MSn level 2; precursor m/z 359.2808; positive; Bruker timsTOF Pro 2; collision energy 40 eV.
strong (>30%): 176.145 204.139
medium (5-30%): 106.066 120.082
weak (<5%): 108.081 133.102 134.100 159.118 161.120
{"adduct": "[M+H]+", "neutral_mass": "358.2733", "fragments": "204.139 C13H18NO+, 176.145 C12H18N+, 120.082 C8H10N+, 108.081 C7H10N+, 106.066 C7H8N+", "formula": "C21H34N4O", "rdbe": "7", "groups": "amide, secondary amine, tertiary amine, aniline nitrogen, benzene ring, piperazine, pyrrolidine", "smiles": "Cc1c(NCC(C)(C)C)cccc1C(=O)N1CCN(C2CCNC2)CC1", "name": "N-(2,2-dimethylpropyl)-2-methyl-3-[4-(pyrrolidin-3-yl)piperazine-1-carbonyl]aniline"}
